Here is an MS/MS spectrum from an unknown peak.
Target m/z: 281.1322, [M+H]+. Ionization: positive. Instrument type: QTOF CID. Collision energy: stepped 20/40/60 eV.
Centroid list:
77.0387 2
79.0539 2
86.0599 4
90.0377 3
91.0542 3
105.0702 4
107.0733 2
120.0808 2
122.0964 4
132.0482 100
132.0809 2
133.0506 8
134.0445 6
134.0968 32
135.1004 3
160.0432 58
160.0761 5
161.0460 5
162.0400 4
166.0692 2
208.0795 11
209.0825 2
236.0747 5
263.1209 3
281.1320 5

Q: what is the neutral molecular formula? C14H20N2O2S. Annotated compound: 2-({[(3,4-dimethylphenyl)carbamoyl]methyl}sulfanyl)-N,N-dimethylacetamide. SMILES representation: Cc1ccc(NC(=O)CSCC(=O)N(C)C)cc1C.
